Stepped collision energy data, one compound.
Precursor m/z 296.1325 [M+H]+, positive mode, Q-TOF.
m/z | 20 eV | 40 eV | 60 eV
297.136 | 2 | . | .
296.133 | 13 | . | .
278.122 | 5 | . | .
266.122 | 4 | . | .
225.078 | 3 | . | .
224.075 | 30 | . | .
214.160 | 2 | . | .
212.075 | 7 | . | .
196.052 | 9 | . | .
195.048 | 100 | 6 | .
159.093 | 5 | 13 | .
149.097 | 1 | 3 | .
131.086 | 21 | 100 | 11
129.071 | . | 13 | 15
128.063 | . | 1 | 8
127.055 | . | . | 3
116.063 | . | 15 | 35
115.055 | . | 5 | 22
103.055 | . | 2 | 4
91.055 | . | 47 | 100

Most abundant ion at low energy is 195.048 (C10H11O2S+); at high energy it is 91.055 (C7H7+).
- Annotate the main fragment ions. 224.075 C11H14NO2S+, 195.048 C10H11O2S+, 131.086 C10H11+, 129.071 C10H9+, 116.063 C9H8+, 115.055 C9H7+, 91.055 C7H7+
- What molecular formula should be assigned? C15H21NO3S
- Connectivity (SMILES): CC1(CNS(=O)(=O)c2ccc3c(c2)CCCC3)COC1
